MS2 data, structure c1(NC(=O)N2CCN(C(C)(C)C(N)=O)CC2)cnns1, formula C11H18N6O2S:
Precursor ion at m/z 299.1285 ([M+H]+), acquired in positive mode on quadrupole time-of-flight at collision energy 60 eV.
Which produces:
strong (>30%): 127.1241 [C7H15N2+] 127.9926 [C3H2N3OS+]
medium (5-30%): 71.9910 84.0816 [C5H10N+] 85.0764 [C4H9N2+] 85.9703 87.0926 [C4H11N2+] 98.0971 [C6H12N+]
weak (<5%): 70.0656 [C4H8N+] 82.0658 [C5H8N+] 83.0610 [C4H7N2+] 111.0928 [C6H11N2+] 113.0718 [C5H9N2O+] 125.1089 [C7H13N2+] 153.1039 [C8H13N2O+]
CCS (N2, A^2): 171.7
